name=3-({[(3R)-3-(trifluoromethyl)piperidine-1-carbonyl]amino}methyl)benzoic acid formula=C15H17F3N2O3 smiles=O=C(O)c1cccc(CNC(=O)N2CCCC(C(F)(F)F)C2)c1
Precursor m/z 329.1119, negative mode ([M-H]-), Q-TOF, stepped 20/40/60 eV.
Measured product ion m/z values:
329.115 = 100, 176.037 = 52 (C9H6NO3-), 92.051 = 30, 225.111 = 25, 119.049 = 19 (C8H7O-), 99.038 = 2, 189.122 = 2
